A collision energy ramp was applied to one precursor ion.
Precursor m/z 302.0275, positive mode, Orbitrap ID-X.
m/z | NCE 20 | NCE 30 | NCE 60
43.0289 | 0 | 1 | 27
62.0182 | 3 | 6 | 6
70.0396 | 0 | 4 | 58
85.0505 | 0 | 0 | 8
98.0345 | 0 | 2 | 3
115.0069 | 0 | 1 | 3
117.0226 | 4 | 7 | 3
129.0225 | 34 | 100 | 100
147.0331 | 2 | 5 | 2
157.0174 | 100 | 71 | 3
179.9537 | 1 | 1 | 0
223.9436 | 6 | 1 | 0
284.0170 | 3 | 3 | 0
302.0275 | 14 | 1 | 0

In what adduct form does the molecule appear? [M+H]+. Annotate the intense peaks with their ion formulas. 157.0174 C4H5N4OS+, 70.0396 C2H4N3+. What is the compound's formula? C10H9ClFN5OS. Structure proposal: Nc1nc(SCC(=O)Nc2ccc(F)c(Cl)c2)n[nH]1.
